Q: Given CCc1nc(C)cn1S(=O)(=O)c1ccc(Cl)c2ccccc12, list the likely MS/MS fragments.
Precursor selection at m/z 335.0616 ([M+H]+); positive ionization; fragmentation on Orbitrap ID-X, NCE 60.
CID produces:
189.021  1.00 | 179.026  0.37 | 109.076  0.30 | 177.010  0.19 | 149.015  0.18 | 161.015  0.15 | 126.046  0.09 | 110.084  0.08
